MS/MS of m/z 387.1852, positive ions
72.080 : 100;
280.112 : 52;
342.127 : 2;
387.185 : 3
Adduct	[M+H]+
Formula	C20H26N4O2S
Precursor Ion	C20H27N4O2S+
Smiles	CN(C)CCn1c2c(c(SCC(=O)NCc3ccccc3)nc1=O)CCC2
Instrument	Orbitrap ID-X
Collision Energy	NCE 20%
